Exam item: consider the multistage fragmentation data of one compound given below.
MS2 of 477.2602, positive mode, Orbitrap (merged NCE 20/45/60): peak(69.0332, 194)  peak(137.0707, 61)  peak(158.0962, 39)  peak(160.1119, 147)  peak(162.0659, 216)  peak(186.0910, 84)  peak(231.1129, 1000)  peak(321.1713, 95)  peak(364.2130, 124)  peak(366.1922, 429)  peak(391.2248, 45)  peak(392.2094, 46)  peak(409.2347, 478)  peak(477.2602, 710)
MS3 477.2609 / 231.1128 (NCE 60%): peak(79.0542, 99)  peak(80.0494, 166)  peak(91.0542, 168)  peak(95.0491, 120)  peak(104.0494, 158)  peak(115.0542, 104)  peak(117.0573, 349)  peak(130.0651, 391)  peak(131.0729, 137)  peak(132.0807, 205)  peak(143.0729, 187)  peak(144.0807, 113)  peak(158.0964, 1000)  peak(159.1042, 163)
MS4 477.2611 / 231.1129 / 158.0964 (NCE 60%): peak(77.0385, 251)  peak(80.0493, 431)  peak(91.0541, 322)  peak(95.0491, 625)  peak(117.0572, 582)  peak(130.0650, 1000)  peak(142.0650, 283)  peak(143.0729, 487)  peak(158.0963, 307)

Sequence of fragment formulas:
C26H33N6O3+, minus C13H18N4O gives C13H15N2O2+, minus C2H3NO2 gives C11H12N+
Precursor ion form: [M+H]+. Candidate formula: C26H32N6O3. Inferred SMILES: NC(=O)C1CCCN(c2ccc(C(=O)Nc3ccc(N4CCN(C(=O)C5CC5)CC4)nc3)cc2)C1.
